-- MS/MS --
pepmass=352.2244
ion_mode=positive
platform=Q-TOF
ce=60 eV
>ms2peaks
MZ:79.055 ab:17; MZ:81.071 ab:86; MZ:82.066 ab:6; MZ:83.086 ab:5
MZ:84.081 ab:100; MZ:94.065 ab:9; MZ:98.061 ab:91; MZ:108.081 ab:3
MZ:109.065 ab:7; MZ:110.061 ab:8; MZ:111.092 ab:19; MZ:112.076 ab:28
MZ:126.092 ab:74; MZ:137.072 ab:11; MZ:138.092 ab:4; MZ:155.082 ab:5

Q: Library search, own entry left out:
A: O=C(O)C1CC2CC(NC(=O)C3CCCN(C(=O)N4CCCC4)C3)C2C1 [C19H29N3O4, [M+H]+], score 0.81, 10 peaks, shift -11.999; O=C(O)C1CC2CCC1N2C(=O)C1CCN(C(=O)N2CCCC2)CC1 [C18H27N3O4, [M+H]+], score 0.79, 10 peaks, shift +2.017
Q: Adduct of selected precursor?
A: [M+H]+
Q: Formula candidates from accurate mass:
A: C16H26FN7O (-3.3 ppm), C18H29N3O4 (+3.8 ppm), C16H31F2N3OS (+4.4 ppm), C13H30ClN7O2 (+6.2 ppm), C11H26FN9O3 (+8.1 ppm); 26 CHNOPSFCl formulas within 10 ppm
Q: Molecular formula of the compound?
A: C18H29N3O4
Q: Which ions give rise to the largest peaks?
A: 98.061 C5H8NO+; 84.081 C5H10N+; 81.071 C6H9+
Q: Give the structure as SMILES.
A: O=C(O)C1CCC(NC(=O)C2CCCN(C(=O)N3CCCC3)C2)CC1
